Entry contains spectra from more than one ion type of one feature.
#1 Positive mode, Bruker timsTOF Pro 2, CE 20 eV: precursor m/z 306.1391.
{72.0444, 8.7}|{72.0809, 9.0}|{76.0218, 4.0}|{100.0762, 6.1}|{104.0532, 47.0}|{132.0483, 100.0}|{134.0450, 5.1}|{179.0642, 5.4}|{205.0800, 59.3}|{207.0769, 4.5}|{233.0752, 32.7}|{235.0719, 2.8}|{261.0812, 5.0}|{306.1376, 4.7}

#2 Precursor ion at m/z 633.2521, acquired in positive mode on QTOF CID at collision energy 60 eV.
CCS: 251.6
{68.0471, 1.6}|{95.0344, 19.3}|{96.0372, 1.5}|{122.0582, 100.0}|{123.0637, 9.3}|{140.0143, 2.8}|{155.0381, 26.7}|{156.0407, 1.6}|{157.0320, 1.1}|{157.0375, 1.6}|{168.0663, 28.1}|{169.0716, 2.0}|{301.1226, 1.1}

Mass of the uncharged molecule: 305.1318 from 306.1391 as [M+H]+; 305.1314 from 633.2521 as [2M+Na]+.
formula: C14H19N5OS
fragments: from the [M+H]+ precursor, 132.0483 C5H10NOS+; 104.0532 C4H10NS+; 100.0762 C5H10NO+; 72.0809 C4H10N+; 72.0444 C3H6NO+
smiles: c1(-n2nnnc2SC(C)C(=O)N(C)C)ccc(C)cc1C
